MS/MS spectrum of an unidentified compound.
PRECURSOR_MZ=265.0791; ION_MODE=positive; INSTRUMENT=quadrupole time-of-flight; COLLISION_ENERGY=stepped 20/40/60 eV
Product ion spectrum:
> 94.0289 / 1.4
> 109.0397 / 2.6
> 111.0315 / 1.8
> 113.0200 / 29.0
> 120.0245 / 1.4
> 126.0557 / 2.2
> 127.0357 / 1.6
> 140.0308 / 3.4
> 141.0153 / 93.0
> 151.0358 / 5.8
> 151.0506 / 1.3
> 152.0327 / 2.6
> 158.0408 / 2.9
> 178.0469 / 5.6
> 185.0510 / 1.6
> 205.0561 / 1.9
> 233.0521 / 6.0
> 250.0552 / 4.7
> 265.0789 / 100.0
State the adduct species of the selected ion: [M+H]+. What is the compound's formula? C13H10F2N2O2. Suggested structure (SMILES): COc1ccc(NC(=O)c2ccc(F)cc2F)cn1.
